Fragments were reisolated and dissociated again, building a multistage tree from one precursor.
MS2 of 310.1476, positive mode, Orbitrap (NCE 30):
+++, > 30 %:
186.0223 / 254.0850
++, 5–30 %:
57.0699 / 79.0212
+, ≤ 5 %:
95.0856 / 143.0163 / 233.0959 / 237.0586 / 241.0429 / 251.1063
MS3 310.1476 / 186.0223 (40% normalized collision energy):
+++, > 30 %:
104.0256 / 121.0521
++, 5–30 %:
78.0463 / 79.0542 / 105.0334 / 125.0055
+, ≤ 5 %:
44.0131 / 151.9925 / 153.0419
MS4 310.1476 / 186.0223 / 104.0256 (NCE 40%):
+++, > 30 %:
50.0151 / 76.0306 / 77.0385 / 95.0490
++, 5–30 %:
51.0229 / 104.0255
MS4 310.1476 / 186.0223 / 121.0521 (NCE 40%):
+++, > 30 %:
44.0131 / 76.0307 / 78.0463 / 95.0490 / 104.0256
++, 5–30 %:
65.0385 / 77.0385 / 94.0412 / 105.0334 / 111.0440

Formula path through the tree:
C16H24NO3S+, minus C9H16 gives C7H8NO3S+, minus H4NO2S gives C7H4O+
C16H24NO3S+, minus C9H16 gives C7H8NO3S+, minus HO2S gives C7H7NO+
Q: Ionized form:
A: [M+H]+
Q: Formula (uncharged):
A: C16H23NO3S
Q: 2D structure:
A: CC(C)(C)NC(=O)c1ccc(S(=O)(=O)C2CCCC2)cc1
